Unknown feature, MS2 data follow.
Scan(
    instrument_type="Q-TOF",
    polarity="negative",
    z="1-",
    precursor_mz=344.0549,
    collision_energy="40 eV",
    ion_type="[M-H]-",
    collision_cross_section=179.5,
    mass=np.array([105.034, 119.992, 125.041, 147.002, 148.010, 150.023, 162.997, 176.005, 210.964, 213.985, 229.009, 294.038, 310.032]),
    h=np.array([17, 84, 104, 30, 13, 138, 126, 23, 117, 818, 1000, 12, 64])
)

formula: C13H16FN3O3S2
smiles: COc1ccc(S(=O)(=O)Nc2nnc(C(C)(C)C)s2)c(F)c1
